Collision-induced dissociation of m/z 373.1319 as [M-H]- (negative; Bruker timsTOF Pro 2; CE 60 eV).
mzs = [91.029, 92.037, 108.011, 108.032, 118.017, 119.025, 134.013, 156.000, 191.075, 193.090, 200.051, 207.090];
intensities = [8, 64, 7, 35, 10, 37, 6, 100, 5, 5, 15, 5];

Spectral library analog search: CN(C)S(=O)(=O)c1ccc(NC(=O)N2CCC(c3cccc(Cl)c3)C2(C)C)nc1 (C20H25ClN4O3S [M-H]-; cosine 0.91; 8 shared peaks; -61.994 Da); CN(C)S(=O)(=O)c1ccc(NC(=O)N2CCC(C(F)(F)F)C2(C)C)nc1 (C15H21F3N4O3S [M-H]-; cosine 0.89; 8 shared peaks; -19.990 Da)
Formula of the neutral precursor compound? C18H22N4O3S
Which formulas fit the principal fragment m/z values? 156.000 C5H4N2O2S-, 119.025 C6H3N2O-, 118.017 C6H2N2O-, 108.011 C2H6NO2S-, 91.029 C5H3N2-
What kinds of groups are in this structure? sulfonamide, urea, benzene ring, pyridine
Compound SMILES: N(C)(C)S(=O)(=O)c1ccc(NC(=O)N(C)C2CCc3ccccc32)nc1
Known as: 3-(2,3-dihydro-1H-inden-1-yl)-1-[5-(dimethylsulfamoyl)pyridin-2-yl]-3-methylurea
